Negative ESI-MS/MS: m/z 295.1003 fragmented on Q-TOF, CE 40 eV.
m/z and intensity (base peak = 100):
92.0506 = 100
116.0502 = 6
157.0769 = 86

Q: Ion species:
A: [M-H]-
Q: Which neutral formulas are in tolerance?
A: C16H13FN4O (+0.8 ppm), C8H20N6O2S2 (-4.5 ppm), C12H21FO5S (-6.1 ppm), C10H17F5O4 (+9.7 ppm); 35 CHNOPSFCl formulas within 10 ppm
Q: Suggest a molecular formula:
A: C16H13FN4O
Q: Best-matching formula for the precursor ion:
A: C16H12FN4O-
Q: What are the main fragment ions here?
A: 157.0769 C10H9N2-
Q: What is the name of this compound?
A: N-(6-fluoropyridin-3-yl)-5-methyl-1-phenyl-1H-pyrazole-3-carboxamide
Q: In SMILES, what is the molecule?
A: Cc1cc(C(=O)Nc2ccc(F)nc2)nn1-c1ccccc1
